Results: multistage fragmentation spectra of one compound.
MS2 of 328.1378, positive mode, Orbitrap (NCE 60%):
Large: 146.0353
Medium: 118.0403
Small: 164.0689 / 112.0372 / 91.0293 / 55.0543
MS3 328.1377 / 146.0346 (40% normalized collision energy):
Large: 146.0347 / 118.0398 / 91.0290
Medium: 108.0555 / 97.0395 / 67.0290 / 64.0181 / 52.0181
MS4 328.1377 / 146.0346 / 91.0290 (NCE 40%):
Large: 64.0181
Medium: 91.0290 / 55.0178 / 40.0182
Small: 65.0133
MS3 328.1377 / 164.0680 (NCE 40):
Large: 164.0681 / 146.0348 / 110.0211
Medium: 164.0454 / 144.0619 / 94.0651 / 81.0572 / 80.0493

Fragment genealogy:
C14H17F3N5O+, minus C7H13F3N2 gives C7H4N3O+, minus C2HNO gives C5H3N2+
C14H17F3N5O+, minus C7H8N4O gives C7H9F3N+
{"adduct": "[M+H]+", "formula": "C14H16F3N5O", "smiles": "O=C(NC1CCN(CC(F)(F)F)CC1)c1cnn2ccncc12"}
